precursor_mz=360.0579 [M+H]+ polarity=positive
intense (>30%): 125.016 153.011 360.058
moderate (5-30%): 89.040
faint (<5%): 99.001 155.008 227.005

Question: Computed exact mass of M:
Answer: 359.0495
Question: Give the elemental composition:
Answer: C17H14ClN3O2S
Question: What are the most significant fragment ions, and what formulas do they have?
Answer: 125.016 C7H6Cl+; 89.040 C7H5+
Question: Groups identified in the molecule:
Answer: amide; methoxy; benzene ring; aryl chloride
Question: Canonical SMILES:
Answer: COc1cccc(-c2nsc(NC(=O)c3ccc(C)cc3Cl)n2)c1
Question: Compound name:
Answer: 2-chloro-N-[3-(3-methoxyphenyl)-1,2,4-thiadiazol-5-yl]-4-methylbenzamide
Question: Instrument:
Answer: Bruker timsTOF Pro 2
Question: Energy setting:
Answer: 20/40/60 eV combined
Question: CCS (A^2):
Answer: 183.9
